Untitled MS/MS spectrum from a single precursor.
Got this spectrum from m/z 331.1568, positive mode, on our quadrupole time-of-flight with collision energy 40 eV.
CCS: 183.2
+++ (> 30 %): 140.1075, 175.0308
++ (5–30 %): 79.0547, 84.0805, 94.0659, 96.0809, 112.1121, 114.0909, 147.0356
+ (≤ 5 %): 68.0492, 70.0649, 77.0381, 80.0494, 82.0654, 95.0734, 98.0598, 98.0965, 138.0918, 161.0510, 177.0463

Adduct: [M+H]+
Formula: C17H19FN4O2
Name: N-[(4-cyclopropylmorpholin-2-yl)methyl]-7-fluoroquinoxaline-6-carboxamide
Smiles: O=C(NCC1CN(C2CC2)CCO1)c1cc2nccnc2cc1F
